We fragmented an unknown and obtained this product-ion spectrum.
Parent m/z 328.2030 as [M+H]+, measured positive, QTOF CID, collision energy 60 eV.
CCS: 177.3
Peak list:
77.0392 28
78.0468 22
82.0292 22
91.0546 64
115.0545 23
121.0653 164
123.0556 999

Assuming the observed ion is [M+H]+, M is 328.2030 - 1.0073 = 327.1957 Da.
27 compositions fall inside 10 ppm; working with C19H25N3O2 (+3.2 ppm; RDBE 9).
Interpreting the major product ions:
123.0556 C6H7N2O+, loss of C13H19NO
121.0653 C8H9O+, loss of C11H17N3O
91.0546 C7H7+, loss of C12H19N3O2; benzyl/tropylium
Bond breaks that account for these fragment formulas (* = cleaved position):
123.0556 *C(=O)c1cnn(C)c1C
121.0653 *C(*)c1ccc(OC)cc1
Answer: C19H25N3O2, COc1ccc(C2CCCCCN2C(=O)c2cnn(C)c2C)cc1
